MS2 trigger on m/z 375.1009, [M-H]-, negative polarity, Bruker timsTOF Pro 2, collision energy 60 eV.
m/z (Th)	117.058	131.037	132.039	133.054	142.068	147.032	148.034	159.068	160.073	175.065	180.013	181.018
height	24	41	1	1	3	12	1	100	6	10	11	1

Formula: C16H19F3N2O3S
Smiles: O=C1CCCc2cc(S(=O)(=O)N3CCC(C(F)(F)F)CC3)ccc2N1
